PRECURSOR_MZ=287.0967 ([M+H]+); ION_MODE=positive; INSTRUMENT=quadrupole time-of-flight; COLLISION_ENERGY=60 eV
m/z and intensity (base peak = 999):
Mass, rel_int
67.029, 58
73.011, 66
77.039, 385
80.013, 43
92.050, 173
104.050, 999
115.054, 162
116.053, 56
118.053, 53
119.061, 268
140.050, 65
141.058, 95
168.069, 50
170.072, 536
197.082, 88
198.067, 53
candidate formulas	C14H14N4OS (+2.1 ppm), C13H19ClN2OS (-4.3 ppm), C8H17Cl2FN6 (+6.5 ppm), C16H12F2N2O (-8.2 ppm), C10H20ClFN2O2S (-8.3 ppm); 38 CHNOPSFCl formulas within 10 ppm
formula	C14H14N4OS
precursor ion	C14H15N4OS+
fragments	197.082 C11H9N4+, 77.039 C6H5+, 73.011 C3H5S+
diagnostic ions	77.039 = phenyl
groups	alcohol; thioether; benzene ring
name	2-({3-phenyl-[1,2,4]triazolo[4,3-b]pyridazin-6-yl}sulfanyl)propan-1-ol
smiles	c1cccc(-c2nnc3ccc(SC(C)CO)nn23)c1
